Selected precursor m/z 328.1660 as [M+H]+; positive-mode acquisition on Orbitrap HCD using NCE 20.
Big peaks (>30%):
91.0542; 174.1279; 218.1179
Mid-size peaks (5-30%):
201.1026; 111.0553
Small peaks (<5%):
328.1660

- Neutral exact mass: 327.1583
- Candidate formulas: C11H21N9OS (-0.8 ppm), C18H21N3O3 (+1.3 ppm), C13H24F3N3OS (-1.5 ppm), C15H28ClF2NS (-3.6 ppm), C16H26NO4P (-3.7 ppm); 17 CHNOPSFCl formulas within 5 ppm
- Formula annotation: C18H21N3O3
- Fragment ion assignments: 218.1179 C13H16NO2+; 174.1279 C12H16N+; 111.0553 C5H7N2O+; 91.0542 C7H7+
- Groups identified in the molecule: carbamate; benzene ring; piperidine; pyrimidine
- Structure, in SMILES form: C(=O)(OCc1ccccc1)N1CCCC(Oc2ccnc(C)n2)C1
